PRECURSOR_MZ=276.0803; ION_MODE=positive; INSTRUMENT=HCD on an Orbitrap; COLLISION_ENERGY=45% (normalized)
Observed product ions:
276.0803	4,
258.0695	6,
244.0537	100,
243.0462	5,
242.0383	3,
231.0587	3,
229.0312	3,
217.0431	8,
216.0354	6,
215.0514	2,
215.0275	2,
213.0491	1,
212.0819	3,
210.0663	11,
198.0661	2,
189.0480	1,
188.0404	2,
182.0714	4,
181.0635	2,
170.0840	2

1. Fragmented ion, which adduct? [M+H]+
2. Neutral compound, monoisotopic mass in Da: 275.0728
3. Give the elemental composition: C13H13N3O2S
4. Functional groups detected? methoxy, thioether, pyridine
5. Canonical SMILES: COc1cc(-c2ccccn2)nc(C=NO)c1SC
6. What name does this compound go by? Collismycin A
7. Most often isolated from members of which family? Streptomycetaceae
